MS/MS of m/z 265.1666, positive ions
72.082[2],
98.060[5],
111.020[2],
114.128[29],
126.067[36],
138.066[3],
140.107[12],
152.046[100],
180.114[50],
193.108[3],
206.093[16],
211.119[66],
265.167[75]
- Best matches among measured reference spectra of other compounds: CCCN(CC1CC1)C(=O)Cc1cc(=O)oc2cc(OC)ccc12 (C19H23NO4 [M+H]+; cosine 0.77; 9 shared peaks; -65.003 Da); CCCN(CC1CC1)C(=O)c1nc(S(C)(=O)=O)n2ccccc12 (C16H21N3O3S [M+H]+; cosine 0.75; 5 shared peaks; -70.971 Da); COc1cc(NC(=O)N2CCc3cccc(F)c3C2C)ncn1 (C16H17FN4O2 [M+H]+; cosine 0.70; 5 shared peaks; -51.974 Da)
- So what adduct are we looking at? [M+H]+
- Possible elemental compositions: C13H20N4O2 (+2.6 ppm), C11H25N2O3P (-3.6 ppm), C12H25ClN2O2 (-4.3 ppm), C8H21ClN8 (+5.9 ppm), C12H24O6 (+7.7 ppm); 7 CHNOPSFCl formulas within 10 ppm
- Empirical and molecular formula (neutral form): C13H20N4O2
- Identify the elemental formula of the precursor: C13H21N4O2+
- Fragment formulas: 211.119 C9H15N4O2+; 206.093 C10H12N3O2+; 152.046 C6H6N3O2+; 126.067 C5H8N3O+; 114.128 C7H16N+
- Which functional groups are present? methoxy, urea, pyrimidine
- Assigned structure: CCCN(CC1CC1)C(=O)Nc1cc(OC)ncn1
- Instrument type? Bruker timsTOF Pro 2
- Which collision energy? 20 eV
- CCS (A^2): 161.4
